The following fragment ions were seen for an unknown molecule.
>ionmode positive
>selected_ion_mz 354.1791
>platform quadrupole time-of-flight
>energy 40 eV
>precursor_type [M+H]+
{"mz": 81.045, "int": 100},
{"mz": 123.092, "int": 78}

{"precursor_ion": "C18H23F3N3O+", "formula": "C18H22F3N3O", "rdbe": "8", "groups": "alcohol; tertiary amine; benzene ring; pyrrolidine; pyrazole; trifluoromethyl", "smiles": "CC(C)n1ccc(CN2CC(O)CC2c2ccccc2C(F)(F)F)n1"}
